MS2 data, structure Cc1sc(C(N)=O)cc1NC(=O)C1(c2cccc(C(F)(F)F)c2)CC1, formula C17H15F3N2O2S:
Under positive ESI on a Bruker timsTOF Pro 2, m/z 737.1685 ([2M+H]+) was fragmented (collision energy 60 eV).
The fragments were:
326.0820 : 13; 309.0695 : 57; 213.0524 : 10; 185.0574 : 100; 165.0530 : 8;
142.0661 : 2
Ion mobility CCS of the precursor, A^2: 266.8
